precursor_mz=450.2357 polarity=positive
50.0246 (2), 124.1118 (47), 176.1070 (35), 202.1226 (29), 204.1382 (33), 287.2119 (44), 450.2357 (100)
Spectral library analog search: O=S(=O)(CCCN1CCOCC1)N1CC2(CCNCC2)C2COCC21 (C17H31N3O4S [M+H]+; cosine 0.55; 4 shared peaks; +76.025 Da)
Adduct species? [M+H]+
Neutral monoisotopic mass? 449.2290
Which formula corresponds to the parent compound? C24H30F3N3O2
Precursor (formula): C24H31F3N3O2+
Hydrogen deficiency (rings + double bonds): 10
Identified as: 1'-(2-phenoxyethyl)-4-{[5-(trifluoromethyl)pyridin-2-yl]oxy}-1,4'-bipiperidine
Structural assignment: FC(F)(F)c1ccc(OC2CCN(C3CCN(CCOc4ccccc4)CC3)CC2)nc1
Instrument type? Orbitrap ID-X
Which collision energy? NCE 20
